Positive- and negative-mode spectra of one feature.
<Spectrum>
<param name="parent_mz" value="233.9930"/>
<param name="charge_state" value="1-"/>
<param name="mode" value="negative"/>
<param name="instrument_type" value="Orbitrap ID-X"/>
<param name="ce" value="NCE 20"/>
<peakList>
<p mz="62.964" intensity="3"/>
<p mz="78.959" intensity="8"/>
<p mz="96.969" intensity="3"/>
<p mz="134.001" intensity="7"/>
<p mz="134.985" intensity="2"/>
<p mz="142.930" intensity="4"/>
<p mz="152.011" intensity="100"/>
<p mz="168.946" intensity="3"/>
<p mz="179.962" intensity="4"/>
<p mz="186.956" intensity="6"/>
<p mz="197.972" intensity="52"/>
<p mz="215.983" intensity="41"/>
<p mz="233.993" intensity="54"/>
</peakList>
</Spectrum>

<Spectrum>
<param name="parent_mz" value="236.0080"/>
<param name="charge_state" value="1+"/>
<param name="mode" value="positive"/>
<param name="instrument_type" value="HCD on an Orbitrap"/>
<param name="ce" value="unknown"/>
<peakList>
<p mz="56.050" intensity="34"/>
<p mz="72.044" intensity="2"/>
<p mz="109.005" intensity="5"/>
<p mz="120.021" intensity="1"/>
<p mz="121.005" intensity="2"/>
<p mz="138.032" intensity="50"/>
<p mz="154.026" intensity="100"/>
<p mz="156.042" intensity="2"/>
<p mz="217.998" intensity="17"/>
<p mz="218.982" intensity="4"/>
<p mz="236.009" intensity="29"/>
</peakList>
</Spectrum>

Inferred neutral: 235.0003 from 233.9930 as [M-H]-, 235.0007 from 236.0080 as [M+H]+
Formula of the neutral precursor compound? C3H11NO7P2. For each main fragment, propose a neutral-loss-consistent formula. from the [M+H]+ precursor, 217.998 C3H10NO6P2+; 154.026 C3H9NO4P+; 138.032 C3H9NO3P+; 109.005 C2H6O3P+; 56.050 C3H6N+. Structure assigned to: Pamidronic acid. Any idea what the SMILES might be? NCCC(O)(P(=O)(O)O)P(=O)(O)O.
